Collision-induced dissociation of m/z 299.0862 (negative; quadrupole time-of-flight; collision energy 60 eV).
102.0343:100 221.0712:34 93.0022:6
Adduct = [M-H]-
Formula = C16H16N2O2S
Precursor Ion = C16H15N2O2S-
Fragments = 102.0343 C7H4N-, 93.0022 C2H5O2S-
Smiles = CCS(=O)(=O)c1ccc(NCc2ccc(C#N)cc2)cc1
